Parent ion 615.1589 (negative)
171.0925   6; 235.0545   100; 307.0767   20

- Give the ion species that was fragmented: [2M-H]-
- Assigned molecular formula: C14H16N2O4S
- Predicted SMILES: Cc1ccc2cccnc2c1S(=O)(=O)N(C)CCC(=O)O
- Instrument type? Bruker timsTOF Pro 2
- CE: 40 eV
- Collision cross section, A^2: 222.2
